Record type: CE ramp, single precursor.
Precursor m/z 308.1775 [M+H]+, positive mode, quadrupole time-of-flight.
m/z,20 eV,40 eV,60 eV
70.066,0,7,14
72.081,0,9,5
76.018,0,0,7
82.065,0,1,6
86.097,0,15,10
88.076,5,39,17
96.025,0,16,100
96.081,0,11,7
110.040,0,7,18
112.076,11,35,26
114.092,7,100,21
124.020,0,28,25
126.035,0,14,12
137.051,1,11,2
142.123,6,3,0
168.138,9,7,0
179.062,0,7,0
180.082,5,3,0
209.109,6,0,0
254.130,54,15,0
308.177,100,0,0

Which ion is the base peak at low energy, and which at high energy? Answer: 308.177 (C16H23FN3O2+) and 96.025 (C5H3FN+), respectively.
What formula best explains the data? C16H22FN3O2
Known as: N-(cyclopropylmethyl)-5-fluoro-N-[(4-methylmorpholin-2-yl)methyl]pyridine-2-carboxamide
Identify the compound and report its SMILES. CN1CCOC(CN(CC2CC2)C(=O)c2ccc(F)cn2)C1
